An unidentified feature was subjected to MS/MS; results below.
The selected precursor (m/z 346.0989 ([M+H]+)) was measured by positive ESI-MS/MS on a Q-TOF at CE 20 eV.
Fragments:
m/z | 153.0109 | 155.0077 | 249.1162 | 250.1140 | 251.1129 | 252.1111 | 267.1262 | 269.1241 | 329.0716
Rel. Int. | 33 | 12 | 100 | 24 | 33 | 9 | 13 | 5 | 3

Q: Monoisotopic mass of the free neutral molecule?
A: 345.0914
Q: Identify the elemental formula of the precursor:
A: C14H21ClN3O3S+
Q: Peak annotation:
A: 267.1262 C14H20ClN2O+; 249.1162 C14H18ClN2+; 153.0109 C8H6ClO+
Q: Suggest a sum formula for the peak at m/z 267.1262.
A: C14H20ClN2O+
Q: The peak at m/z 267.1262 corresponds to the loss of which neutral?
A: HNO2S
Q: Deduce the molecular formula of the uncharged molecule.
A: C14H20ClN3O3S
Q: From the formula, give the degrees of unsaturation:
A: 6
Q: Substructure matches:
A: amide, sulfonamide, benzene ring, piperidine, aryl chloride
Q: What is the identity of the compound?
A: N-{[1-(2-chloro-4-methylbenzoyl)piperidin-2-yl]methyl}aminosulfonamide
Q: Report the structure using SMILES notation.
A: Cc1ccc(C(=O)N2CCCCC2CNS(N)(=O)=O)c(Cl)c1
